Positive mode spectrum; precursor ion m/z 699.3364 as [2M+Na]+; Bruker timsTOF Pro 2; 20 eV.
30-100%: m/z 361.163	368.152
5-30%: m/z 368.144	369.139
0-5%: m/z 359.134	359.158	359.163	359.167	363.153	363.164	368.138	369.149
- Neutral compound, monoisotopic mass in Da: 338.1743
- Chemical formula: C19H22N4O2
- Peak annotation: 361.163 C19H22N4NaO2+
